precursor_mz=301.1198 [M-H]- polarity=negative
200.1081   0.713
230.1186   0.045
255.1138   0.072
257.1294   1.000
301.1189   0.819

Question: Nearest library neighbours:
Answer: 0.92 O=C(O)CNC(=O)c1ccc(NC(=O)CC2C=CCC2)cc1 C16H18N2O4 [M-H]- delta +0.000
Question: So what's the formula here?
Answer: C16H18N2O4
Question: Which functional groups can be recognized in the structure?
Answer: carboxylic acid; amide; benzene ring
Question: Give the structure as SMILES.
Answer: C(=O)(O)CNC(=O)c1ccc(NC(=O)C2CC3(CC3)C2)cc1
Question: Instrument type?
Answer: Bruker timsTOF Pro 2
Question: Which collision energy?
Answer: 20 eV
Question: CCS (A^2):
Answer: 190.2
